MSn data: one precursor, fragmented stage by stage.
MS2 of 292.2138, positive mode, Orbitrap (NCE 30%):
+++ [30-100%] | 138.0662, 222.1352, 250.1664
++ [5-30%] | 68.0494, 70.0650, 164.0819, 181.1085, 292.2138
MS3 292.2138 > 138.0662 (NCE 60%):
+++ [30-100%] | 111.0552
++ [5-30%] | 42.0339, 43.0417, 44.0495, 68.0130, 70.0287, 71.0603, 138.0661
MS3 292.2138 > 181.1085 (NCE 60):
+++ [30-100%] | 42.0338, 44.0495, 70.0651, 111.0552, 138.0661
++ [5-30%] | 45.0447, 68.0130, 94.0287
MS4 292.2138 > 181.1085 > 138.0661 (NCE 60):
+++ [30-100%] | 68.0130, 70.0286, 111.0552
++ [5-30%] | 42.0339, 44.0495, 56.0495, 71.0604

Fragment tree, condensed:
C15H26N5O+ -(C9H18N2)-> C6H8N3O+
C15H26N5O+ -(C7H13N)-> C8H13N4O+ -(C2H5N)-> C6H8N3O+
{"adduct": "[M+H]+", "formula": "C15H25N5O", "smiles": "CC(C)Oc1cc(N2CCN(C3CCNC3)CC2)ncn1"}
